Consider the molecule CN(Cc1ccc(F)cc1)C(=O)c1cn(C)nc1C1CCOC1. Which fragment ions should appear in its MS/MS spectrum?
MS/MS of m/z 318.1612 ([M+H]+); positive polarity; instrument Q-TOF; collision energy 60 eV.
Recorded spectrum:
[65.0388, 2],[80.0501, 2],[83.0295, 20],[89.0393, 2],[92.0504, 6],[95.0611, 6],[106.0662, 2],[109.0455, 100],[118.0533, 4],[123.0563, 7],[123.0920, 3],[133.0763, 4]
